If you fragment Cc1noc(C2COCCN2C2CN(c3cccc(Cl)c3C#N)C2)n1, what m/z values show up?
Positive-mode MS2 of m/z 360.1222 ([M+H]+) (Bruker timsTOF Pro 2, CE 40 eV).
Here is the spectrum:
# large (over 30%)
111.0687	163.0070 [C8H4ClN2+]	165.0221 [C8H6ClN2+]	167.0824 [C8H11N2O2+]	191.0382 [C10H8ClN2+]
# medium (5 to 30%)
86.0606 [C4H8NO+]	98.0611 [C5H8NO+]	155.0612 [C10H7N2+]	156.0690 [C10H8N2+]	179.0016
# small (up to 5%)
85.0530	124.0766 [C7H10NO+]	263.0832	276.0901 [C14H15ClN3O+]	319.0965 [C15H16ClN4O2+]
Collision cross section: 179.1
